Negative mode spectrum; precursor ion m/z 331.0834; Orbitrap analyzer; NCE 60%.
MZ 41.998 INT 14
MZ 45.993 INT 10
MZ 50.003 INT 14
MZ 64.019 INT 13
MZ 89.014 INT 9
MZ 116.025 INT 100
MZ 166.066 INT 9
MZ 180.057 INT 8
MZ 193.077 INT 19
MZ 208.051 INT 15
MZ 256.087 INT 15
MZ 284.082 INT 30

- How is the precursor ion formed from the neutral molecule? [M-H]-
- Molecule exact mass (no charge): 332.0909
- Formula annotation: C18H12N4O3
- Structure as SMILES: O=[N+]([O-])c1ccc(Nc2ccccc2-c2ccccc2)c2nonc12
- What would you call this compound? 10074-G5
